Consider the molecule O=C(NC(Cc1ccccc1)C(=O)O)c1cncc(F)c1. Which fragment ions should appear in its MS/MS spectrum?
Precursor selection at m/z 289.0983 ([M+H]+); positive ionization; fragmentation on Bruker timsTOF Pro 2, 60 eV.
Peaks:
high [> 30 %]: 96.025 [C5H3FN+]	97.033 [C5H4FN+]	98.040 [C5H5FN+]
mid [5–30 %]: 91.055 [C7H7+]	118.065 [C8H8N+]	124.043 [C6H5FN2+]	170.053	198.072
low [≤ 5 %]: 70.022	76.019	78.034 [C5H4N+]	103.055	124.020 [C6H3FNO+]	126.035 [C6H5FNO+]	151.031 [C7H4FN2O+]	151.054	152.039 [C7H5FN2O+]	185.064
